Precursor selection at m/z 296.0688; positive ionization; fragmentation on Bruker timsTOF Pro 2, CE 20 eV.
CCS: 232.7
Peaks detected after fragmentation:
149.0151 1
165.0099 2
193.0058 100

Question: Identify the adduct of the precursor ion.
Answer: [M+H]+
Question: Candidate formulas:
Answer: C6H16Cl2FN5O3 (+0.3 ppm), C14H14ClNO4 (+1.3 ppm), C5H13ClF3N7S (+7.3 ppm); 51 CHNOPSFCl formulas within 10 ppm
Question: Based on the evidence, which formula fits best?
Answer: C14H14ClNO4
Question: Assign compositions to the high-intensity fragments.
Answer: 193.0058 C10H6ClO2+
Question: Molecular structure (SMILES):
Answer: CC(C(=O)O)N(C)C(=O)C1=Cc2cc(Cl)ccc2OC1
